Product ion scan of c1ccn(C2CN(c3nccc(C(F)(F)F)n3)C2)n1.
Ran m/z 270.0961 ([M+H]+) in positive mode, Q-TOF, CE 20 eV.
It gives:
<data>
<peak mz="174.028" intensity="54"/>
<peak mz="202.060" intensity="999"/>
<peak mz="270.097" intensity="112"/>
</data>
CCS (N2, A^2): 155.4
